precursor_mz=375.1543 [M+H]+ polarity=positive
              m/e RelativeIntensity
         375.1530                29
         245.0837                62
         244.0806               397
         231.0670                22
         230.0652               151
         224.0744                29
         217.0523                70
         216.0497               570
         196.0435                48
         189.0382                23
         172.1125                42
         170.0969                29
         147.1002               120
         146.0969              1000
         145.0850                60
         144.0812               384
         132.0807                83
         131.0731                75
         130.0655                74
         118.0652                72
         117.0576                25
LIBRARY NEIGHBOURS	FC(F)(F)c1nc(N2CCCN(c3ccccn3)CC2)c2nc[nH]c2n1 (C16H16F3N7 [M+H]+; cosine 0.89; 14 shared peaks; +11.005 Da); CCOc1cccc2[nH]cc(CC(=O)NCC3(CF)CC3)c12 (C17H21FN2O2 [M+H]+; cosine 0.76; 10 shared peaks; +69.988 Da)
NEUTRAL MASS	374.1467
FORMULA	C18H17F3N6
RDBE	12
NAME	6-{1H,2H,3H,4H,5H,11H,11aH-[1,4]diazepino[1,2-a]indol-2-yl}-2-(trifluoromethyl)-9H-purine
SMILES	FC(F)(F)c1nc(N2CCCN3c4ccccc4CC3C2)c2nc[nH]c2n1
INSTRUMENT	Bruker timsTOF Pro 2
COLLISION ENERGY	40 eV
CCS	176.5
